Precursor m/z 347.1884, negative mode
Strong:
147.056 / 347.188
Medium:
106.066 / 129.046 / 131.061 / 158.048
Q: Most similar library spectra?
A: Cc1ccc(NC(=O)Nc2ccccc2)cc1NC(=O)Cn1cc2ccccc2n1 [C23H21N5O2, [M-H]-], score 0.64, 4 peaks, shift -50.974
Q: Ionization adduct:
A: [M-H]-
Q: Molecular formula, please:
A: C21H24N4O
Q: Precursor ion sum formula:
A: C21H23N4O-
Q: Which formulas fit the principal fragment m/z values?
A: 158.048 C9H6N2O-, 131.061 C8H7N2-, 129.046 C8H5N2-, 106.066 C7H8N-
Q: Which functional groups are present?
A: amide, aniline nitrogen, benzene ring, pyridine, piperazine
Q: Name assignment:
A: 1-(2-ethyl-4-phenylpiperazin-1-yl)-2-{1H-pyrrolo[2,3-b]pyridin-3-yl}ethan-1-one
Q: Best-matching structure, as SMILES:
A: CCC1CN(c2ccccc2)CCN1C(=O)Cc1c[nH]c2ncccc12
Q: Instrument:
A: Orbitrap ID-X, MSn scans merged into one pseudo-MS2
Q: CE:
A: NCE 20/40/45/60 merged
